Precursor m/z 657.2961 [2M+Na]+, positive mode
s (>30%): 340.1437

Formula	C17H20FN3O2
Precursor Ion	C34H40F2N6NaO4+
Fragments	340.1437 C17H20FN3NaO2+
Instrument	Bruker timsTOF Pro 2
Collision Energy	20 eV
Ccs	244.7
